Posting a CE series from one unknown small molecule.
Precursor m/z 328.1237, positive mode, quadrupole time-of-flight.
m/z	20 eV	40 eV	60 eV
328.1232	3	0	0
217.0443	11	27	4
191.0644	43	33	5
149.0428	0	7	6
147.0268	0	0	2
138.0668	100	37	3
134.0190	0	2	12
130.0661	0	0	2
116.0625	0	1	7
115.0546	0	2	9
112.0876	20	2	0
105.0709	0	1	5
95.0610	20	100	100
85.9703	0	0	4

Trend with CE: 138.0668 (C6H8N3O+) dominant early, 95.0610 (C5H7N2+) dominant late.
{"adduct": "[M+H]+", "formula": "C16H17N5OS", "smiles": "Cc1ccccc1-c1cnc(NC(=O)NCc2nccn2C)s1", "name": "1-[(1-methyl-1H-imidazol-2-yl)methyl]-3-[5-(2-methylphenyl)-1,3-thiazol-2-yl]urea"}
